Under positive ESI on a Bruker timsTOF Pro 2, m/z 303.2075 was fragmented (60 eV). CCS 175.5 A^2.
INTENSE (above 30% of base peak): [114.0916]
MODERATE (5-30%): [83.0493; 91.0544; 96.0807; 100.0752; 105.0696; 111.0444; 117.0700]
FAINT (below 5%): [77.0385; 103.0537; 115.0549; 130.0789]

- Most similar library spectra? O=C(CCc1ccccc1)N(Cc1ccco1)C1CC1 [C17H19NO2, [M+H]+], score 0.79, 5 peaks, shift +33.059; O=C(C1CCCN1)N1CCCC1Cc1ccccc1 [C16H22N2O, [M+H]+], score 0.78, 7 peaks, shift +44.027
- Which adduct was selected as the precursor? [M+H]+
- Which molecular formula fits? C18H26N2O2
- Which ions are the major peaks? 114.0916 C6H12NO+; 96.0807 C6H10N+; 83.0493 C5H7O+
- Do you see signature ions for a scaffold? 91.0544 = benzyl/tropylium, 77.0385 = phenyl
- Best-matching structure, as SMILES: CNC(=O)CCCCC(=O)N1CC(C)(C)C1c1ccccc1
